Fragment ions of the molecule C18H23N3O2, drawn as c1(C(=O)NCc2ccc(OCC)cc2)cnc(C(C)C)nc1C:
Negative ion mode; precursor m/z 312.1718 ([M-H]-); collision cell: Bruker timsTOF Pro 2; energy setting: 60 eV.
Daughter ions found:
91.030 6
93.046 24
106.053 7
107.061 9
118.029 12
119.061 12
120.045 16
120.068 5
133.077 30
135.092 100
CCS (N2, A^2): 190.4
